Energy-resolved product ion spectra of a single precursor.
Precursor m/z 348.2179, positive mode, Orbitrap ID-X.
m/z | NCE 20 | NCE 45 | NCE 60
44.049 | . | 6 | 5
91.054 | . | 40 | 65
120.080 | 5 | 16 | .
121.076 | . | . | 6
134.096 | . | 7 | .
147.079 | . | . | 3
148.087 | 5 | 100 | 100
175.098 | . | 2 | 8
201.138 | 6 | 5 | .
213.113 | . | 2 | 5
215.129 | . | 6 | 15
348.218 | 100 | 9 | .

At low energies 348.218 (C21H26N5+) dominates the spectrum; 148.087 (C8H10N3+) does so at high energies.
{"adduct": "[M+H]+", "fragments": "215.129 C12H15N4+, 148.087 C8H10N3+, 120.080 C8H10N+, 91.054 C7H7+", "formula": "C21H25N5", "smiles": "Cc1cc(N2CC3CN(Cc4ccccc4)CC3C2)n2nc(C)cc2n1"}
